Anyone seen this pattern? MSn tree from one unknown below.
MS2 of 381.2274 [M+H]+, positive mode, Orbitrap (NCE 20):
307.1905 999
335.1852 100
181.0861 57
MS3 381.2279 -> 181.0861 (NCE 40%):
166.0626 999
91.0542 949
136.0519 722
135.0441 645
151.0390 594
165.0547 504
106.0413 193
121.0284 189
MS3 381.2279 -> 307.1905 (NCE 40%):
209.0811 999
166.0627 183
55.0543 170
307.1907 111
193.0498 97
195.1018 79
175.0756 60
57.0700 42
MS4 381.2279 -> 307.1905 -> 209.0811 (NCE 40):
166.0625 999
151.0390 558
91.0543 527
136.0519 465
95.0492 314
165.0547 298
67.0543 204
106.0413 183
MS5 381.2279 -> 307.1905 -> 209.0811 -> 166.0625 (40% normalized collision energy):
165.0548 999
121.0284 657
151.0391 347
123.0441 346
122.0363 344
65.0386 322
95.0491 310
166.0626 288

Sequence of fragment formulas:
C21H33O6+ -(C11H20O3)-> C10H13O3+
C21H33O6+ -(C3H6O2)-> C18H27O4+ -(C7H14)-> C11H13O4+ -(C2H3O)-> C9H10O3+
1. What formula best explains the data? C21H32O6
2. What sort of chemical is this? Carbonyl compounds
3. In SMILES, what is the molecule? COc1cc(C(=O)CCCCCCC)c(CC(=O)OCC)c(OC)c1OC
